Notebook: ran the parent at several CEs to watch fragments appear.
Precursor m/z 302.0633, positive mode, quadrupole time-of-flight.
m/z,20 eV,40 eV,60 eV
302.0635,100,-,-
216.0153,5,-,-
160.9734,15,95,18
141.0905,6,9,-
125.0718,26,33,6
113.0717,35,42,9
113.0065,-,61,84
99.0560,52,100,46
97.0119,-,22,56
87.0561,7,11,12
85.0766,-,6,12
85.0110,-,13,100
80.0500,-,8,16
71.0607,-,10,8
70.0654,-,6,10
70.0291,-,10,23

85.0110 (C4H5S+) becomes the base peak at high energy, while 302.0635 (C11H16N3O3S2+) holds that role at low energy.
Precursor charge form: [M+H]+
Main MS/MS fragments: 160.9734 C5H5O2S2+; 125.0718 C6H9N2O+; 113.0717 C5H9N2O+; 99.0560 C4H7N2O+; 97.0119 C5H5S+; 87.0561 C3H7N2O+; 85.0766 C4H9N2+; 85.0110 C4H5S+
Assigned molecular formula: C11H15N3O3S2
Suggested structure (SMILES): Cc1ccc(S(=O)(=O)N2CC(N3CCNC3=O)C2)s1
